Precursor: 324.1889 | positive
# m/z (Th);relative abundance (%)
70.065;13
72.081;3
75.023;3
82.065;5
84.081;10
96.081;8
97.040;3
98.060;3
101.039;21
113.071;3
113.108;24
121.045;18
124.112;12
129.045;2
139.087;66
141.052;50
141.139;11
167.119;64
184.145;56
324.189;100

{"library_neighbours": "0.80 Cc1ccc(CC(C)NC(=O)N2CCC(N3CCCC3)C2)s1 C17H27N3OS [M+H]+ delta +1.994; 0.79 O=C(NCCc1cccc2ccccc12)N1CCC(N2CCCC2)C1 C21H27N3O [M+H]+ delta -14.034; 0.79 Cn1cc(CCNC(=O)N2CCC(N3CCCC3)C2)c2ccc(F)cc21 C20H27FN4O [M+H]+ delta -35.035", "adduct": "[M+H]+", "formula": "C17H23F2N3O", "fragments": "184.145 C9H18N3O+; 167.119 C9H15N2O+; 139.087 C7H11N2O+", "rdbe": "7", "groups": "tertiary amine, urea, benzene ring, pyrrolidine, aryl fluoride", "smiles": "CC(NC(=O)N1CCC(N2CCCC2)C1)c1ccc(F)cc1F", "name": "N-[1-(2,4-difluorophenyl)ethyl]-[1,3'-bipyrrolidine]-1'-carboxamide", "instrument": "Bruker timsTOF Pro 2", "collision_energy": "20/40/60 eV combined", "ccs": "174.9"}
